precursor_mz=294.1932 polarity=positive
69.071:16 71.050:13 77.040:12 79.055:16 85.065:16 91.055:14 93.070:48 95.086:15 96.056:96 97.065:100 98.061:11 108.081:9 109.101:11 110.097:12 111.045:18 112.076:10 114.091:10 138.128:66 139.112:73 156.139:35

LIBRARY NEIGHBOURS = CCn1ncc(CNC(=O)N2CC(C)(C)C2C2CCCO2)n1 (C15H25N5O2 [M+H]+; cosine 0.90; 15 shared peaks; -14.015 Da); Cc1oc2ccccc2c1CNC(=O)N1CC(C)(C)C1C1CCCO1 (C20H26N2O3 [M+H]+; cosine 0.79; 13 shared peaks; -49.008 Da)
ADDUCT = [M+H]+
FORMULA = C14H23N5O2
SMILES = C1(C2N(C(=O)NCc3cnn(C)n3)CC2(C)C)CCCO1
INSTRUMENT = Bruker timsTOF Pro 2
COLLISION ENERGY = 40 eV
CCS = 171.8
